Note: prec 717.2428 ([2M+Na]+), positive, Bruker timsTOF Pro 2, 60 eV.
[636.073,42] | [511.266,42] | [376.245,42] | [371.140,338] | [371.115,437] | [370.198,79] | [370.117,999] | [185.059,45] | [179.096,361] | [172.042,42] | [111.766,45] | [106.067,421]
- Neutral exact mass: 347.1270
- Give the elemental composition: C20H17N3O3
- Anyone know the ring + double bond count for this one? 14
- Contained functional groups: amide; benzene ring
- Top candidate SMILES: CNC(=O)C1Cc2ccccc2N1C(=O)c1coc(-c2ccccc2)n1
